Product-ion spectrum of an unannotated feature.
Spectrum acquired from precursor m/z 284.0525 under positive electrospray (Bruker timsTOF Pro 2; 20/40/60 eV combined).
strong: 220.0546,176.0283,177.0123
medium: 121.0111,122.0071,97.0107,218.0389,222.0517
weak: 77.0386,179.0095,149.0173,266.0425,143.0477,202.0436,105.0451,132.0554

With [M+H]+ as the ion type, we get M = 284.0525 - 1.0073 = 283.0452.
Of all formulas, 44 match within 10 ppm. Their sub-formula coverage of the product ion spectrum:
C11H13N3O2S2 +1.1 ppm, 99%
C6H8F3N7OS -3.9 ppm, 100%
C12H14NO3PS +7.1 ppm, 100%
C11H10FN3O3S +8.9 ppm, 100%
Although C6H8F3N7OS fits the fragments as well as C11H13N3O2S2 does, the formula is C11H13N3O2S2 (+1.1 ppm, RDBE 7).
Can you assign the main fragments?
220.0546 C10H10N3OS+, loss of CH4OS
218.0389 C10H8N3OS+, loss of CH6OS
177.0123 C8H5N2OS+, loss of C3H9NOS
176.0283 C8H6N3S+, loss of C3H8O2S
149.0173 C7H5N2S+, loss of C4H9NO2S
Likely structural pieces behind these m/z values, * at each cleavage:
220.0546 *CCNC(=O)c1cc(-c2cccs2)n[nH]1
218.0389 *CCNC(=O)c1cc(-c2cccs2)n[nH]1
177.0123 *C(=O)c1cc(-c2cccs2)n[nH]1
149.0173 *c1cc(-c2cccs2)n[nH]1
Candidate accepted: CS(=O)CCNC(=O)c1cc(-c2cccs2)n[nH]1, C11H13N3O2S2.
